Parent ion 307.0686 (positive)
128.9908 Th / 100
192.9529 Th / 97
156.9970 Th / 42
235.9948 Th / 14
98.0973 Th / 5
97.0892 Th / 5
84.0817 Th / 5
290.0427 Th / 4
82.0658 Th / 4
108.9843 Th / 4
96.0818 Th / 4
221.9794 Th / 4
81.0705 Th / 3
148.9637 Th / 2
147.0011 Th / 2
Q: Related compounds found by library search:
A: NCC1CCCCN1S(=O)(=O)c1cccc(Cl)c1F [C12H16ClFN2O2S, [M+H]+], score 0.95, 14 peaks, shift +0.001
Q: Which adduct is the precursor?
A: [M+H]+
Q: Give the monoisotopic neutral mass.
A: 306.0605
Q: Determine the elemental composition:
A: C12H16ClFN2O2S
Q: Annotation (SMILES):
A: NCC1CCCCN1S(=O)(=O)c1ccc(F)c(Cl)c1
Q: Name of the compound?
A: 1-[1-(3-chloro-4-fluorobenzenesulfonyl)piperidin-2-yl]methanamine
Q: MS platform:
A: Bruker timsTOF Pro 2
Q: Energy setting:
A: 40 eV
Q: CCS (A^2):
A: 168.5
